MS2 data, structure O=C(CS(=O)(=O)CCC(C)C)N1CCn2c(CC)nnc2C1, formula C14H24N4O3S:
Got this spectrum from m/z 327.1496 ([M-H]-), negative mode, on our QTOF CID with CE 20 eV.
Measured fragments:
STRONG [above 30% of base peak]:
149.0642 [C6H13O2S-] / 151.0993 [C7H11N4-] / 175.0436 [C7H11O3S-] / 218.0859 [C9H16NO3S-] / 327.1497 [C14H23N4O3S-]
MEDIUM [5-30%]:
78.9868 [CH3O2S-]
WEAK [below 5%]:
135.0478 [C5H11O2S-]
